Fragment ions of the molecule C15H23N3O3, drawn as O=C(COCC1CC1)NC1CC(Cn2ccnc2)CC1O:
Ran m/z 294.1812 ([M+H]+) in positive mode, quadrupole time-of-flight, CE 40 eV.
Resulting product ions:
> 30 %: [96.0814 [C6H10N+]; 97.0655 [C6H9O+]]
5–30 %: [69.0455 [C3H5N2+]; 76.0397 [C2H6NO2+]; 77.0390 [C6H5+]; 79.0547 [C6H7+]; 81.0576 [C5H7N+]; 108.0813 [C7H10N+]; 114.0923 [C6H12NO+]; 123.0926 [C7H11N2+]; 150.1283 [C10H16N+]; 154.0868 [C8H12NO2+]; 172.0976 [C8H14NO3+]; 226.1441 [C12H20NO3+]; 240.1349 [C11H18N3O3+]]
≤ 5 %: [93.0696]
